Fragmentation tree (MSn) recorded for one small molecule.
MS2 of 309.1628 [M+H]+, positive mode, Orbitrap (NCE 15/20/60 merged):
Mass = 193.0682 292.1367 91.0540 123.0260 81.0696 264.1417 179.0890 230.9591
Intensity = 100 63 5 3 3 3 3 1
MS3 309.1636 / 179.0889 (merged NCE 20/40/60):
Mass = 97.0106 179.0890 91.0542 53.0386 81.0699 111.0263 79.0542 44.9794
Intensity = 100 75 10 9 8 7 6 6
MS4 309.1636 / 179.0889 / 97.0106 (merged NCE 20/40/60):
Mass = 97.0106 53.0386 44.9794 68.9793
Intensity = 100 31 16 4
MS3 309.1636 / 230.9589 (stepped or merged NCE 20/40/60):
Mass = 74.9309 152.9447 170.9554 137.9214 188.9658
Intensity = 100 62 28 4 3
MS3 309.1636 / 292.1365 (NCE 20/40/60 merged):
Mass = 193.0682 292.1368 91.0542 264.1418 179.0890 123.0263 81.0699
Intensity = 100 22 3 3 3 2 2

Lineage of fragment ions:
C16H25N2O2S+, minus H3N gives C16H22NO2S+
Predicted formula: C16H24N2O2S. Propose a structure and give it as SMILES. CC(C)N(CC(N)=O)C(=O)c1csc(C2CCCCC2)c1.
